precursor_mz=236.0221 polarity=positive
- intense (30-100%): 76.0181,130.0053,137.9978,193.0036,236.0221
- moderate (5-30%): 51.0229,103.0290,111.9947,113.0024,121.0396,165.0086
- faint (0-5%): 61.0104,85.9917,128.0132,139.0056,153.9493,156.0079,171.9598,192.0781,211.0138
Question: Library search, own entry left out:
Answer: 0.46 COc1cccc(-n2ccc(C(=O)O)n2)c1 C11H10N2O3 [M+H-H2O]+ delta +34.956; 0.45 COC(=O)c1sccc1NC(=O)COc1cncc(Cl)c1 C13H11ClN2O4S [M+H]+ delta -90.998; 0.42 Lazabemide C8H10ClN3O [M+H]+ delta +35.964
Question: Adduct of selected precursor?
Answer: [M+H-H2O]+
Question: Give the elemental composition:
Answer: C10H8ClN3O3
Question: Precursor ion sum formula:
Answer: C10H7ClN3O2+
Question: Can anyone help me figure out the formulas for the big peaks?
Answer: 211.0138 C8H6ClN3O2+, 193.0036 C8H4ClN3O+, 111.9947 C5H3ClN+, 76.0181 C5H2N+
Question: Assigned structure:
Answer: COc1cc(C(=O)O)n(-c2ncccc2Cl)n1
Question: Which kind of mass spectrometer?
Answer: Orbitrap ID-X, MSn scans merged into one pseudo-MS2
Question: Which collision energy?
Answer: stepped or merged NCE 20/40/45/60
